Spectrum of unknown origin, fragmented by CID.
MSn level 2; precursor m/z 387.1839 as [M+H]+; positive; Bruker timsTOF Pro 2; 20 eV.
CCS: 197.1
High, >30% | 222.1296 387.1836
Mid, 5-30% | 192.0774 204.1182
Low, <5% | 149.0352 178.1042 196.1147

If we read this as [M+H]+, the neutral should be 387.1839 - 1.0073 = 386.1766 Da.
Entry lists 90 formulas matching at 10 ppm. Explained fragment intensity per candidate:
C17H24F2N4O4 +0.2 ppm, 100%
C12H22N10O5 -2.2 ppm, 100%
C20H23FN4O3 +3.1 ppm, 100%
Explained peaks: C20H23FN4O3 ties C12H22N10O5. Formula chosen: C20H23FN4O3 (+3.1 ppm, RDBE 11).
Identify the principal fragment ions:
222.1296 C13H17FNO+, loss of C7H7N3O2
204.1182 C13H15FN+, loss of C7H9N3O3
196.1147 C11H15FNO+, loss of C9H9N3O2
Structural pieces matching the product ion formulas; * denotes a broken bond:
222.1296 *C(C)c1cc(F)ccc1N1CCC(O)CC1
204.1182 *C1CCN(c2ccc(F)cc2C(*)C)CC1
196.1147 *c1cc(F)ccc1N1CCC(O)CC1
The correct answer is N2-{1-[5-fluoro-2-(4-hydroxypiperidin-1-yl)phenyl]ethyl}pyridine-2,5-dicarboxamide, C20H23FN4O3, SMILES Fc1ccc(N2CCC(O)CC2)c(C(C)NC(=O)c2ccc(C(N)=O)cn2)c1.
